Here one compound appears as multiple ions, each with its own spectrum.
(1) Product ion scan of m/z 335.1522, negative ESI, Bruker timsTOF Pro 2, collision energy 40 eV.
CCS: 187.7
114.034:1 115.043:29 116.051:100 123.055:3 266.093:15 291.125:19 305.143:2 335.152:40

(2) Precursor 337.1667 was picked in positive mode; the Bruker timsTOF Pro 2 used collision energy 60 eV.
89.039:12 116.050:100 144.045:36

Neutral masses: 336.1595 from 335.1522 as [M-H]-, 336.1594 from 337.1667 as [M+H]+.
Chemical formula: C19H20N4O2. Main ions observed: from the [M-H]- precursor, 291.125 C17H15N4O-, 116.051 C8H6N-, 115.043 C8H5N-. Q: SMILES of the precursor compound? O=C(NCc1cccc(N2CCOCC2)n1)c1ccc2cc[nH]c2c1. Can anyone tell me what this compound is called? N-{[6-(morpholin-4-yl)pyridin-2-yl]methyl}-1H-indole-6-carboxamide.
